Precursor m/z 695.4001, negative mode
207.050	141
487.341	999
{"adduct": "[M+HCOO]-", "neutral_mass": "650.4030", "formula": "C36H58O10", "rdbe": "8", "class": "Prenol lipids / Triterpenoids", "np_class": "Terpenoids / Triterpenoids", "smiles": "CC1(C)CCC2(C(=O)OC3OC(CO)C(O)C(O)C3O)CCC3(C)C(=CCC4C5(C)CC(O)C(O)C(C)(C)C5CCC43C)C2C1O", "name": "Arjunetin", "main_family": "Combretaceae", "instrument": "Orbitrap ID-X", "collision_energy": "NCE 20%"}
